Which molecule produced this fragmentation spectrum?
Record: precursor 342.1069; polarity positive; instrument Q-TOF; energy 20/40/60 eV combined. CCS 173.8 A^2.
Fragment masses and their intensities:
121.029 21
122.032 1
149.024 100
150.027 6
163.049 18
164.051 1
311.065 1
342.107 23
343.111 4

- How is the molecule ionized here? [M+H]+
- Formula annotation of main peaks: 163.049 C6H6F3N2+, 149.024 C8H5O3+, 121.029 C7H5O2+
- What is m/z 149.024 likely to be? C8H5O3+
- What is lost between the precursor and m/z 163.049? C9H9NO3
- Top-ranked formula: C15H14F3N3O3
- Annotated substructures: amide; benzene ring; imidazole; trifluoromethyl
- Assigned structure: c12ccc(C(=O)N(C)Cc3nccn3CC(F)(F)F)cc1OCO2
